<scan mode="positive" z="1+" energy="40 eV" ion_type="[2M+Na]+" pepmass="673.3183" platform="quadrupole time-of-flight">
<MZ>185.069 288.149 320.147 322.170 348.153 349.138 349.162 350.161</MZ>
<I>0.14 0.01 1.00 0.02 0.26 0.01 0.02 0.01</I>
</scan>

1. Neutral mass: 325.1651
2. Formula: C16H19N7O
3. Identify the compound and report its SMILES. c1(NC(=O)Cn2nnc(-c3ccccc3C)n2)c(C)nn(C)c1C
